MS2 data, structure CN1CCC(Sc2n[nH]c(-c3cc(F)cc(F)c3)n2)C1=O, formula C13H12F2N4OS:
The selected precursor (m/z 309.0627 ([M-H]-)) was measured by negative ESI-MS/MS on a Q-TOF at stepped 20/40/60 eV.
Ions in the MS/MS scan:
Product m/z | int | assignment
--- | --- | ---
180.0386 | 10 | C8H4F2N3-
182.9965 | 10 | 
211.0021 | 19 | 
212.0099 | 100 | C8H4F2N3S-
309.0628 | 33 | C13H11F2N4OS-
Ion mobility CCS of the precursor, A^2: 167.6
